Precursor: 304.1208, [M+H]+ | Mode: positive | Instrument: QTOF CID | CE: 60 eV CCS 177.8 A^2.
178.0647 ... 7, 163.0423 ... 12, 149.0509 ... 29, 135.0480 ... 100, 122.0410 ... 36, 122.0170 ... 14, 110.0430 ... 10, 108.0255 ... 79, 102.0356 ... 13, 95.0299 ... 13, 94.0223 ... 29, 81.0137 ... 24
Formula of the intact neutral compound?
C14H14FN5O2
Any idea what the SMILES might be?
Cc1nnnn1-c1ccc(C(=O)N2C3COCC2C3)c(F)c1
